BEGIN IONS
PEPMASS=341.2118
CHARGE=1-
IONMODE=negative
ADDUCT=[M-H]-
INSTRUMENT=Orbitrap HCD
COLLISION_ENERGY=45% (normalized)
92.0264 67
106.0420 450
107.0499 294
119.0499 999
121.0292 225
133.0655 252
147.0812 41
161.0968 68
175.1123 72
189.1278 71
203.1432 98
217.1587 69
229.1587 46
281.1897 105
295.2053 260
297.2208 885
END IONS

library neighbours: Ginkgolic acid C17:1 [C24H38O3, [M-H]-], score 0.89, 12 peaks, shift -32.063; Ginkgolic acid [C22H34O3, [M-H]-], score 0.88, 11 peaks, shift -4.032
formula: C22H30O3
precursor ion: C22H29O3-
neutral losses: CO2 (carbon dioxide) to 297.2208, CH2O2 (formic acid (or H2O + CO)) to 295.2053
rdbe: 8
class: Benzoic acids and derivatives
np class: Polyketides; Aromatic polyketides
name: 2-Hydroxy-6-pentadeca-8,11,14-trienylbenzoic acid
smiles: C=CCC=CCC=CCCCCCCCc1cccc(O)c1C(=O)O
main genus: Anacardium
